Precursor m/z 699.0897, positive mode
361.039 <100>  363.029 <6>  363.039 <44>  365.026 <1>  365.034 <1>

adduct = [2M+Na]+
formula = C15H15ClN2O3S
instrument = Bruker timsTOF Pro 2
collision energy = 40 eV
ccs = 247.1
